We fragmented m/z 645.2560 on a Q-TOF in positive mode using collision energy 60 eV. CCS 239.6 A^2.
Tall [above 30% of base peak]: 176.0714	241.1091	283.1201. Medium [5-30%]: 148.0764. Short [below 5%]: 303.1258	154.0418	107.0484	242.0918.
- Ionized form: [2M+H]+
- Monoisotopic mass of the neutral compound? 322.1241
- Give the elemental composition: C15H16F2N4O2
- Identify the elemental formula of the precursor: C30H33F4N8O4+
- Elucidated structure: CC(=O)Nc1cc(C(=O)Nc2cnn(C)c2C(F)F)ccc1C
